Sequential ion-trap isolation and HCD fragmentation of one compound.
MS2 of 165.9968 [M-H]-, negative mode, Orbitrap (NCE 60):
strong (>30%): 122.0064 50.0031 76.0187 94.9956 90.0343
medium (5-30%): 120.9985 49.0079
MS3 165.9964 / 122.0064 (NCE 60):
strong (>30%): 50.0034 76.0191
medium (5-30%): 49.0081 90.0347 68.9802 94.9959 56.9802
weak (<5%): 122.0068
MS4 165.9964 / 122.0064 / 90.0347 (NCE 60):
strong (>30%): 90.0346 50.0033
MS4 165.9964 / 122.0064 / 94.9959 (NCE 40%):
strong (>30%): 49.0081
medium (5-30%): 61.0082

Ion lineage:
C7H4NO2S-, minus CO2 gives C6H4NS-, minus S gives C6H4N-
C7H4NO2S-, minus CO2 gives C6H4NS-, minus CHN gives C5H3S-
{"formula": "C7H5NO2S", "smiles": "N#CCc1ccsc1C(=O)O"}
